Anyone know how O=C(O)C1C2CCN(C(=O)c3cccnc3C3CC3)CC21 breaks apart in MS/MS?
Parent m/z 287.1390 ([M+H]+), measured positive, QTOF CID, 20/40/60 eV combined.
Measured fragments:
287.141[1000] C16H19N2O3+,146.061[387] C9H8NO+,118.066[220] C8H8N+,117.058[186] C8H7N+,175.088[115] C10H11N2O+,147.058[106] C8H7N2O+,91.055[89] C7H7+,148.077[68] C9H10NO+,120.082[58] C8H10N+,130.066[39] C9H8N+,160.064[39] C9H8N2O+,92.052[33] C6H6N+,106.066[25] C7H8N+,133.043[23] C7H5N2O+
